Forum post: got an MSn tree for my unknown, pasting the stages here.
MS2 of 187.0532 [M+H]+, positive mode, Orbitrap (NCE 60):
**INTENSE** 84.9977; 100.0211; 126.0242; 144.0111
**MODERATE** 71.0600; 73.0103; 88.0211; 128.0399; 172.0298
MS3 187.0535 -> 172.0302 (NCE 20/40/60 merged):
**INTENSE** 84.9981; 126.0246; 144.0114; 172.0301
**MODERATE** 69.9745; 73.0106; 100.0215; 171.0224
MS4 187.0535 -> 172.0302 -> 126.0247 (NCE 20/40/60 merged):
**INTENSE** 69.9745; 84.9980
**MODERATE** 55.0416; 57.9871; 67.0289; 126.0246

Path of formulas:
C7H11N2O2S+ -(CH3)-> C6H8N2O2S+ -(CH2O2)-> C5H6N2S+
- State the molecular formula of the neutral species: C7H10N2O2S
- Inferred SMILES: Cc1nc(N(C)C)sc1C(=O)O
